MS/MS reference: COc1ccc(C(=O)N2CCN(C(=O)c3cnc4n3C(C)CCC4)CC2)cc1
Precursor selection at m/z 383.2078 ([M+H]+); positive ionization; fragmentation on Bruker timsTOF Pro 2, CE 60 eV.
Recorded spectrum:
135.0445(100) C8H7O2+
77.0393(24) C6H5+
121.0763(22) C7H9N2+
107.0502(20) C7H7O+
163.0870(19) C9H11N2O+
121.0401(13) C6H5N2O+
92.0263(9) C4H2N3+
107.0244(6) C5H3N2O+
106.0531(3) C6H6N2+
119.0605(2) C7H7N2+
79.0549(2) C6H7+
CCS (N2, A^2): 196.7
